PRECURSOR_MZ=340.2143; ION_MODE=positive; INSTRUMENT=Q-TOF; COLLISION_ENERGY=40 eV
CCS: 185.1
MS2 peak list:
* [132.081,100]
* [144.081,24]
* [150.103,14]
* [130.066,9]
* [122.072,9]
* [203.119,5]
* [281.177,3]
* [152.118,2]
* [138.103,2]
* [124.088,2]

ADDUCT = [M+H]+
NEUTRAL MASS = 339.2059
FRAGMENTS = 150.103 C8H12N3+; 144.081 C10H10N+; 132.081 C9H10N+
FORMULA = C19H25N5O
RDBE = 10
SMILES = CNC(=O)C1Cc2ccccc2CN1Cc1nnc(C2CCC2)n1C
